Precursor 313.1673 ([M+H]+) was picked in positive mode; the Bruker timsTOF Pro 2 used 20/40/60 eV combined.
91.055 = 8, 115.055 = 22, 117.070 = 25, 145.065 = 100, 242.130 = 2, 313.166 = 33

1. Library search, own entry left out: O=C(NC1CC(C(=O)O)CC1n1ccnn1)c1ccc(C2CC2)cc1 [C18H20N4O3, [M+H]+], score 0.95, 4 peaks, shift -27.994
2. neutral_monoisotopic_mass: 312.1586
3. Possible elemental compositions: C17H20N4O2 (+4.5 ppm), C14H24N4O2S (-6.3 ppm), C9H24N6O4S (+6.6 ppm), C12H21ClN8 (+7.2 ppm), C15H30Cl2O2 (-7.2 ppm); 31 CHNOPSFCl formulas within 10 ppm
4. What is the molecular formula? C17H20N4O2
5. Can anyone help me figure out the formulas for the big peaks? 145.065 C10H9O+, 117.070 C9H9+, 115.055 C9H7+, 91.055 C7H7+
6. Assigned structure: Cc1n[nH]c(C2CN(C(=O)c3ccc4c(c3)CCC4)CCO2)n1
